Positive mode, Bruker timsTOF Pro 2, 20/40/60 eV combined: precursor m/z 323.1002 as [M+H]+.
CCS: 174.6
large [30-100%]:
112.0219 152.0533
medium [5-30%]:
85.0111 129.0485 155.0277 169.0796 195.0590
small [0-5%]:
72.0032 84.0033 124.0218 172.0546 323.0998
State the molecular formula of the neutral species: C14H18N4OS2
Best-matching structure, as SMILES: Cc1cnc(CNC(=O)NC(C)c2csc(C3CC3)n2)s1
